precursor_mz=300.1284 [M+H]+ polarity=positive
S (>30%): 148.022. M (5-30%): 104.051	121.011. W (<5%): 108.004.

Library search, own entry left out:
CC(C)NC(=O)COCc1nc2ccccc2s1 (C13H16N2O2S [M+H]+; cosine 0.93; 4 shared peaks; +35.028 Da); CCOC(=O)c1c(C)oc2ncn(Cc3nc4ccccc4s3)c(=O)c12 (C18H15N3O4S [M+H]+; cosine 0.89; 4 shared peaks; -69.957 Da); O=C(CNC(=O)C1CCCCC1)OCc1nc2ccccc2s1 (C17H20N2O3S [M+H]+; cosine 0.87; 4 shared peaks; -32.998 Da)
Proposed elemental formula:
C15H17N5S
Determine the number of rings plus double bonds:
10
Give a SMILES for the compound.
CN(Cc1nc2ccccc2s1)Cc1nnc2n1CCC2
Instrument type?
Bruker timsTOF Pro 2
Collision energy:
60 eV
Collision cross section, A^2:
168.9
